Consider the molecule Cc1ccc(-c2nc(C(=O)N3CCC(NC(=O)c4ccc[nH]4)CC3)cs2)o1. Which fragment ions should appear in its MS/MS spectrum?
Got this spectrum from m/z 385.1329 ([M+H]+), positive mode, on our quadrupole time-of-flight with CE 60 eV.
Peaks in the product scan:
[120.045]=100 C7H6NO+
[192.012]=45 C9H6NO2S+
[164.017]=14 C8H6NOS+
[94.030]=12 C5H4NO+
[84.081]=4 C5H10N+
[194.008]=3
[107.037]=2
Ion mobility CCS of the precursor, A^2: 189.8
